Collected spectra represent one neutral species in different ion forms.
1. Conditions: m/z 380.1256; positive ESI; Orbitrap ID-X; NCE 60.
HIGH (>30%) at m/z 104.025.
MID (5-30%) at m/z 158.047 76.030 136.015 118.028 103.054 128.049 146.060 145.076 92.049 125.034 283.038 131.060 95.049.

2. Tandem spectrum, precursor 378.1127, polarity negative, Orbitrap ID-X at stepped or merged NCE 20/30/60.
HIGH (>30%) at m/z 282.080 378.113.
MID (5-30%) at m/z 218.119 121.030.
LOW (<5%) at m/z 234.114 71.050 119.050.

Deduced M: 379.1183 from 380.1256 as [M+H]+; 379.1200 from 378.1127 as [M-H]-.
{"formula": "C17H21N3O5S", "fragments": "from the [M+H]+ precursor, 146.060 C9H8NO+; 118.028 C7H4NO+; 95.049 C6H7O+; 92.049 C6H6N+; 76.030 C6H4+", "smiles": "Cc1cc(NS(=O)(=O)c2cccc(C(=O)N3CCOCC(C)C3)c2)no1"}
